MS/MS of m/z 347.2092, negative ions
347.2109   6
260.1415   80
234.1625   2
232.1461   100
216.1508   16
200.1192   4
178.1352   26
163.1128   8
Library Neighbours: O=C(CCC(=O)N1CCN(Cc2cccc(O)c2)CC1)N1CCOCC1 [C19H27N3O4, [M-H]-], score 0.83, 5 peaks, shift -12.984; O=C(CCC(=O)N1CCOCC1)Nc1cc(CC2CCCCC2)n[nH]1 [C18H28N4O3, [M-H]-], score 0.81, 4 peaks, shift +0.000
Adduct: [M-H]-
Formula: C18H28N4O3
Fragments: 260.1415 C14H18N3O2-; 232.1461 C13H18N3O-; 178.1352 C10H16N3-
Smiles: Cn1nc(C2CCCCC2)cc1NC(=O)CCC(=O)N1CCOCC1
Instrument: Bruker timsTOF Pro 2
Collision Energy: 40 eV
Ccs: 192.9
